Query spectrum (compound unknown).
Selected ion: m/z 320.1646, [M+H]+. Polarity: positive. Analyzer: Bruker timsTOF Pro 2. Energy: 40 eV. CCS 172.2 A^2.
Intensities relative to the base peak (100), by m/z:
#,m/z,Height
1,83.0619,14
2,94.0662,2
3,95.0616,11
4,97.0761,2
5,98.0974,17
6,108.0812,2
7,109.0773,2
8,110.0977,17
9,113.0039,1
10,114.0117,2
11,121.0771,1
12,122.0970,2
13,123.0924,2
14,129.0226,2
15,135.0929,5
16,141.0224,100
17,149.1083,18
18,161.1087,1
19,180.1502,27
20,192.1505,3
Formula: C16H22ClN5
Smiles: CN1CCCC(CNc2ccncc2Cl)C1c1cncn1C
